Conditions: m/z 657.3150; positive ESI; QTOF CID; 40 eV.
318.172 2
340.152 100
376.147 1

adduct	[2M+Na]+
neutral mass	317.1627
formula	C18H23NO4
precursor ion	C36H46N2NaO8+
fragments	340.152 C18H23NNaO4+
